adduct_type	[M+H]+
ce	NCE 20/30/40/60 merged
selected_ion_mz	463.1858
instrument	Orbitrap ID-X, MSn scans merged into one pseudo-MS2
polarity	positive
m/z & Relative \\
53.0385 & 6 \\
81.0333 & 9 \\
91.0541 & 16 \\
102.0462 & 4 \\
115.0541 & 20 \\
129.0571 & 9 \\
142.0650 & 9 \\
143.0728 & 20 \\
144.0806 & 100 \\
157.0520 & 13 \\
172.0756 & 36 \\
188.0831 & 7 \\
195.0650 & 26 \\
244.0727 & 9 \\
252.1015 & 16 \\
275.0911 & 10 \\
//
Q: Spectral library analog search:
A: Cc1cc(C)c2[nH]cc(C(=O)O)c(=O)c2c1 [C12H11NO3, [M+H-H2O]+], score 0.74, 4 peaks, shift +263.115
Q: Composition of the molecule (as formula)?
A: C26H26N2O6
Q: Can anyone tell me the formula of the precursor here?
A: C26H27N2O6+
Q: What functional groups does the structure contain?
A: amide; methoxy; benzene ring; pyridine; furan
Q: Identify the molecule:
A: N-(2-furylmethyl)-N-[(2-hydroxy-7-methyl-3-quinolinyl)methyl]-3,4,5-trimethoxybenzamide
Q: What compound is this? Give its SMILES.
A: COc1cc(C(=O)N(Cc2ccco2)Cc2cc3ccc(C)cc3[nH]c2=O)cc(OC)c1OC
